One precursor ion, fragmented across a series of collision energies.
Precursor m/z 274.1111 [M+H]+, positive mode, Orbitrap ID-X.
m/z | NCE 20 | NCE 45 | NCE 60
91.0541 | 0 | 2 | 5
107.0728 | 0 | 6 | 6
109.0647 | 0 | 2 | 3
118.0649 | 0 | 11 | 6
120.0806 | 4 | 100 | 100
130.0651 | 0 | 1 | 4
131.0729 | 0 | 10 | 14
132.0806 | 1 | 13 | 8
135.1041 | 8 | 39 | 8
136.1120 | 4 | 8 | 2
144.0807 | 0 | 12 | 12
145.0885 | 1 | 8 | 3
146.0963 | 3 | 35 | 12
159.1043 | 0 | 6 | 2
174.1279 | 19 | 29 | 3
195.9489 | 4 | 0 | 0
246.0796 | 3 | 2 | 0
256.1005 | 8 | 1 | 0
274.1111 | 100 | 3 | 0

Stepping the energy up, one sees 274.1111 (C12H20NO4S+) lose its lead to 120.0806 (C8H10N+).
fragments	174.1279 C12H16N+; 146.0963 C10H12N+; 144.0807 C10H10N+; 135.1041 C9H13N+; 132.0806 C9H10N+; 131.0729 C9H9N+; 120.0806 C8H10N+; 118.0649 C8H8N+
formula	C12H19NO4S
class	Toluenes
smiles	CCN(CC(O)CS(=O)(=O)O)c1cccc(C)c1
